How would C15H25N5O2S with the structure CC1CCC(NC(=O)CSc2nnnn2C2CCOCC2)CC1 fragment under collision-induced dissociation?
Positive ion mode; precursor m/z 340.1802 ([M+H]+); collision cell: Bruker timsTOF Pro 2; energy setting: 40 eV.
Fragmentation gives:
67.055;29 <C5H7+>
85.065;37 <C5H9O+>
90.002;84 <C2H4NOS+>
95.086;100 <C7H11+>
97.102;79 <C7H13+>
115.008;31 <C2H3N4S+>
143.003;59 <C3H3N4OS+>
186.096;26 <C9H16NOS+>
